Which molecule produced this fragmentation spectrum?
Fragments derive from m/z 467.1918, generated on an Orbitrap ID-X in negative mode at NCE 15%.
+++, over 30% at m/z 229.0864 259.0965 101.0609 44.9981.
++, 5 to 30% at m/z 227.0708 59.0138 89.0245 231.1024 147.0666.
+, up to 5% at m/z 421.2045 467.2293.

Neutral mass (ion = [M+HCOO]-): 467.1918 - 44.9982 = 422.1936 Da.
Accurate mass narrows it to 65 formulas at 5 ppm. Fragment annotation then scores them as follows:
C22H29F2N2O2P +0.3 ppm, 100%
C22H30O8 -1.1 ppm, 99%
C12H27F4N8O2P +1.2 ppm, 100%
C19H22N10O2 +2.1 ppm, 99%
C23H31FO4S +2.1 ppm, 100%
Fragment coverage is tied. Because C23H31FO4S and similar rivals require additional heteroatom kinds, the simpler C22H30O8 is chosen (-1.1 ppm; RDBE 8).
Consistent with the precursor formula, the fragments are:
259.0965 C15H15O4-, loss of C8H16O6
229.0864 C14H13O3-, loss of C9H18O7
101.0609 C5H9O2-, loss of C18H22O8
59.0138 C2H3O2-, loss of C21H28O8; acetate or sugar cross-ring ion
44.9981 CHO2-, loss of C22H30O8
Our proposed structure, C(O)C1=CC2OC(=O)C(=C)C2C(OC(=O)C(C)CC)C(OC(C)=O)C(CO)=CCC1, matches the formula C22H30O8.
Natural-product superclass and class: Terpenoids > Sesquiterpenoids
Which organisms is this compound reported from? Acanthospermum hispidum
